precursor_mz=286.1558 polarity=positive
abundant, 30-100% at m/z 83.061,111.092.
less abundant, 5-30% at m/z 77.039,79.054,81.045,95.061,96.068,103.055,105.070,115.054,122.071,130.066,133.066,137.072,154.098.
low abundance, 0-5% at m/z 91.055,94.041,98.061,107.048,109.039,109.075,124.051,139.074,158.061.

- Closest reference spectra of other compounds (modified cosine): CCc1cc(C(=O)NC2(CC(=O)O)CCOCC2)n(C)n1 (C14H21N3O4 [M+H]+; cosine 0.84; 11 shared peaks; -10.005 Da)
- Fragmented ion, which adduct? [M+H]+
- State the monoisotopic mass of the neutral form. 285.1477
- Which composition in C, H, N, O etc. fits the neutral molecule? C16H19N3O2
- Neutral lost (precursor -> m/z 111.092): C10H9NO2
- Structure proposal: CCc1cc(C(=O)NC2c3ccccc3CC2O)n(C)n1
- Instrument: Bruker timsTOF Pro 2
- CE: 60 eV
- CCS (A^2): 175.1
